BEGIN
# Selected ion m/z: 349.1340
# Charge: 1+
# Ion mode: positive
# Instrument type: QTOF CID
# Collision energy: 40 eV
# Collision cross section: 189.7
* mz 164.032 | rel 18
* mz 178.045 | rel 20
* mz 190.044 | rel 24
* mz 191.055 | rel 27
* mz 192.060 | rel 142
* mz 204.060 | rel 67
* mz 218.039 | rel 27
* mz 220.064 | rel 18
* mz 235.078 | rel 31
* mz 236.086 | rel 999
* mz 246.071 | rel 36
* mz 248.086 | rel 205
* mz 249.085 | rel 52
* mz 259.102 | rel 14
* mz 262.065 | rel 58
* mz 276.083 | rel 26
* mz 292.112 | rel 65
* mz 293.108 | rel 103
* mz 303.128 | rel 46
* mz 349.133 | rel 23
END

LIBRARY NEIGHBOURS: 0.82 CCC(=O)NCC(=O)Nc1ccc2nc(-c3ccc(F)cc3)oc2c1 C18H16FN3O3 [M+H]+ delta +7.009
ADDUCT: [M+H]+
CANDIDATE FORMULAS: C14H25N2O4PS (-1.6 ppm), C16H20N4O3S (+3.2 ppm), C14H22FN2O5P (+4.8 ppm), C12H26ClFN2O4S (-5.3 ppm), C16H23ClF2N2S (+8.2 ppm); 86 CHNOPSFCl formulas within 10 ppm
FORMULA: C16H20N4O3S
FRAGMENTS: 293.108 C13H17N4O2S+; 248.086 C12H14N3OS+; 236.086 C11H14N3OS+; 204.060 C10H10N3S+; 192.060 C9H10N3S+
SMILES: CCC(=O)NCC(=O)Nc1ccc2nc(N3CCOCC3)sc2c1
